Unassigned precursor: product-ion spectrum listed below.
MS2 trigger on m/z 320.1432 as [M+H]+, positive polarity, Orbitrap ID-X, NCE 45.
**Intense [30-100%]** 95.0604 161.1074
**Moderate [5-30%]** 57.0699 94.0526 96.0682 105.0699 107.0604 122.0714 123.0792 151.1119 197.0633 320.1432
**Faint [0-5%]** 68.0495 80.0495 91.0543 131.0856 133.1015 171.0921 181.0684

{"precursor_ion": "C16H22N3O2S+", "fragments": "197.0633 C10H13O2S+, 95.0604 C5H7N2+, 94.0526 C5H6N2+", "formula": "C16H21N3O2S", "smiles": "CC(C)(C)c1ccc(S(=O)(=O)N2CCc3nc[nH]c3C2)cc1"}
